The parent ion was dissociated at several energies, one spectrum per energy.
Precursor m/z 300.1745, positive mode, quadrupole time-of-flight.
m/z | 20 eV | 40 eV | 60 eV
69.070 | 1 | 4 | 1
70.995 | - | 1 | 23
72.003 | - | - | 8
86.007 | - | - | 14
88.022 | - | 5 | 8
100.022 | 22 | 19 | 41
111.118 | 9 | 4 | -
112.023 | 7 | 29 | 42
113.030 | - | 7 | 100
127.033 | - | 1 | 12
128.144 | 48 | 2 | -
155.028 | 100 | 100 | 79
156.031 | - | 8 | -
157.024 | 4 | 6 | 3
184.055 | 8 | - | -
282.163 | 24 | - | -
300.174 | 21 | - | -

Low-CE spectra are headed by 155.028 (C6H7N2OS+); high-CE spectra are headed by 113.030 (C5H7NS+).
{"adduct": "[M+H]+", "fragments": "282.163 C14H24N3OS+; 155.028 C6H7N2OS+; 128.144 C8H18N+; 127.033 C5H7N2S+; 113.030 C5H7NS+; 112.023 C5H6NS+; 100.022 C4H6NS+; 86.007 C3H4NS+", "formula": "C14H25N3O2S", "smiles": "C(=O)(NCc1cnc(C)s1)NCC(C)(C)C(O)C(C)C"}
